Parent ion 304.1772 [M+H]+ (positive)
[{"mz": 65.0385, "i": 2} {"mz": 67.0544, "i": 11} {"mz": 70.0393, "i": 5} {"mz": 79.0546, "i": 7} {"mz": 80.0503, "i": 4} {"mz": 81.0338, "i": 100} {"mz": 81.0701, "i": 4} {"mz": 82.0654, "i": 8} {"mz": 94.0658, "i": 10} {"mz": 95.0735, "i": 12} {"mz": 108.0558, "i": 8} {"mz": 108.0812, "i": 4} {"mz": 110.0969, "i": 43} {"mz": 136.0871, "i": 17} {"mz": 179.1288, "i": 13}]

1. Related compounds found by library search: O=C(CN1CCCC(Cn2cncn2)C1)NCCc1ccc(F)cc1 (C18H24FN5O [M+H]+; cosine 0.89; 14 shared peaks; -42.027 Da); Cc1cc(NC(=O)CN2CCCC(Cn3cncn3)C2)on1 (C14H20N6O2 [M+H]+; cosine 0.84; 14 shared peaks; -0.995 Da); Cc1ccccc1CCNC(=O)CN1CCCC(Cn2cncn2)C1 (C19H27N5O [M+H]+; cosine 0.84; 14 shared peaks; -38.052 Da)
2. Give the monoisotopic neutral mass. 303.1695
3. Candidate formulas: C15H21N5O2 (+1.3 ppm), C14H26ClN3O2 (-4.7 ppm), C14H25NO6 (+5.7 ppm), C12H25N5O2S (-9.8 ppm); 14 CHNOPSFCl formulas within 10 ppm
4. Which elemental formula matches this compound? C15H21N5O2
5. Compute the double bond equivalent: 8
6. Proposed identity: N-[(furan-2-yl)methyl]-2-{3-[(1H-1,2,4-triazol-1-yl)methyl]piperidin-1-yl}acetamide
7. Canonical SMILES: O=C(CN1CCCC(Cn2cncn2)C1)NCc1ccco1
8. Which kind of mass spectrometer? Bruker timsTOF Pro 2
9. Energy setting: 60 eV
10. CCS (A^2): 173.1
